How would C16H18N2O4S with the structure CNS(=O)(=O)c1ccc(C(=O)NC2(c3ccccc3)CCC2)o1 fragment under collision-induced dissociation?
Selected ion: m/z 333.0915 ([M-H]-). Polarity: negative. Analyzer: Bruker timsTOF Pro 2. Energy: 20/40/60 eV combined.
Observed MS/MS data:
63.9628:9
81.0228:25
93.9972:14
96.0461:25
112.0409:7
144.9839:9
160.0073:45
226.0752:7
238.0871:4
254.1059:18
305.0607:44
333.0916:100
CCS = 185.8
